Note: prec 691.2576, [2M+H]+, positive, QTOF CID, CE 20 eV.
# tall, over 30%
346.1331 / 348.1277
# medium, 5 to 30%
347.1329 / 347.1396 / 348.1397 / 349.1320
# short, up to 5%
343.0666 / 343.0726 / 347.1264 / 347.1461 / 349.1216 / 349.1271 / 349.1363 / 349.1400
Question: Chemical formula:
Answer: C18H20ClN3O2
Question: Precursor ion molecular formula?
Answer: C36H41Cl2N6O4+
Question: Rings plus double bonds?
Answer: 10
